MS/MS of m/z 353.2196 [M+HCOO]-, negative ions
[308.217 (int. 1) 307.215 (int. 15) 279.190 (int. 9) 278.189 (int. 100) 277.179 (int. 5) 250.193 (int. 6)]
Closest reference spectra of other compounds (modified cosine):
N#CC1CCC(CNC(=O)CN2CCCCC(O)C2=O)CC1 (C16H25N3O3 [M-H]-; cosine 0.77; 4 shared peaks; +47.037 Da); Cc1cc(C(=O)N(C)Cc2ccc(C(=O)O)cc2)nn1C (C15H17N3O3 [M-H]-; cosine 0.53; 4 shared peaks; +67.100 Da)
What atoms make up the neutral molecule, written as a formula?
C16H28N4O2
Fragment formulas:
307.215 C16H27N4O2-, 278.189 C15H24N3O2-, 250.193 C14H24N3O-
Which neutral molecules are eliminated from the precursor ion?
CH2O2 (formic acid from the adduct) to 307.215
Inferred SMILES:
O=C1NCC(C(=O)NC2CCN(CC3CCCCC3)CC2)N1
Compound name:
N-[1-(cyclohexylmethyl)piperidin-4-yl]-2-oxoimidazolidine-4-carboxamide
Instrument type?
Bruker timsTOF Pro 2
Energy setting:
40 eV
Collision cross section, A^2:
196.6
